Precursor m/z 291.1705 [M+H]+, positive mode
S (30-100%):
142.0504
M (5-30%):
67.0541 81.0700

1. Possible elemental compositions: C16H22N2O3 (+0.6 ppm), C9H22N8OS (-1.7 ppm), C13H23FN2O4 (-3.3 ppm), C10H23N6O2P (+4.2 ppm); 6 CHNOPSFCl formulas within 5 ppm
2. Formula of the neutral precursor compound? C16H22N2O3
3. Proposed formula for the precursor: C16H23N2O3+
4. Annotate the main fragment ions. 81.0700 C6H9+; 67.0541 C5H7+
5. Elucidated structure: COc1c[nH]c(C(=O)NC2CC2C2CCCCC2)cc1=O
6. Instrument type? Orbitrap ID-X
7. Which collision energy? 60% (normalized)
